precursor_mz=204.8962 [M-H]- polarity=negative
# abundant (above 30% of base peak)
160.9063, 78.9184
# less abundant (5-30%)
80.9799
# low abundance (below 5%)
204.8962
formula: C5H3BrO2S
class: Thiophenes / Thiophene carboxylic acids and derivatives
smiles: O=C(O)c1ccc(Br)s1
instrument: Orbitrap ID-X
collision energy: merged NCE 15/20/60
